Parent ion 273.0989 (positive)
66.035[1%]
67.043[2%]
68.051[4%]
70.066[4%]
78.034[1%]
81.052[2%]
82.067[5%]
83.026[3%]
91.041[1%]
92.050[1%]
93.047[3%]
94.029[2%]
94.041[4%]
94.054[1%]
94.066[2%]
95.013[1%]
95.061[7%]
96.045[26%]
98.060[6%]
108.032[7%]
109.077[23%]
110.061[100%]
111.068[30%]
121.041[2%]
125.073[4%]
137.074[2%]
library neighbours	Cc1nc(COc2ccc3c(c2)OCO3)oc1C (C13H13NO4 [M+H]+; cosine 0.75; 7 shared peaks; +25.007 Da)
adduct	[M+H]+
neutral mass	272.0909
candidate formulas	C13H12N4O3 (+2.5 ppm), C11H14F2N4S (+3.3 ppm), C8H13ClN8O (+5.7 ppm), C13H12F4N2 (-7.5 ppm), C8H18FN2O5P (-7.8 ppm); 30 CHNOPSFCl formulas within 10 ppm
formula	C13H12N4O3
groups	furan; pyrimidine
smiles	Cc1ncn(Cc2nc(-c3ccco3)no2)c(=O)c1C
name	3-{[3-(furan-2-yl)-1,2,4-oxadiazol-5-yl]methyl}-5,6-dimethyl-3,4-dihydropyrimidin-4-one
instrument	Bruker timsTOF Pro 2
collision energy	60 eV
ccs	165.9
